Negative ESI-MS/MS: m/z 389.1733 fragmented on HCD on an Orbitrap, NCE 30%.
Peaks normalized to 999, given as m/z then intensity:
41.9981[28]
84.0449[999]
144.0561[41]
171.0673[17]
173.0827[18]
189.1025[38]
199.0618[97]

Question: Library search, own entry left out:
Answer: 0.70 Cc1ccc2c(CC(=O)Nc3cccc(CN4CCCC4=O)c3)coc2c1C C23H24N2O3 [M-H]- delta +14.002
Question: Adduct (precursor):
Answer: [M-H]-
Question: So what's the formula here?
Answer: C21H22N6O2
Question: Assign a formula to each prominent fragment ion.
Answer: 199.0618 C10H7N4O-, 144.0561 C8H6N3-, 84.0449 C4H6NO-
Question: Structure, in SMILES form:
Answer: O=C(NCc1ccc(-n2ccnc2)nc1)Nc1ccc(CN2CCCC2=O)cc1
